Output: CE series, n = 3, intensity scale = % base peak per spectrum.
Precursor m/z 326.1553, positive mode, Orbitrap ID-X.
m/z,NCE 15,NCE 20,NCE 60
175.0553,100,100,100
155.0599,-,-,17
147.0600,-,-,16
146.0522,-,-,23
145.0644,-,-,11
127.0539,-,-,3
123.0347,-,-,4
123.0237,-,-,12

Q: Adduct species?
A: [M+H]+
Q: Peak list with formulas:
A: 175.0553 C11H8FO+, 147.0600 C10H8F+, 146.0522 C10H7F+, 145.0644 C10H9O+
Q: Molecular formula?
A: C20H20FNO2
Q: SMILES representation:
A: CC(NCc1ccc(-c2ccc(F)cc2)o1)C(O)c1ccccc1
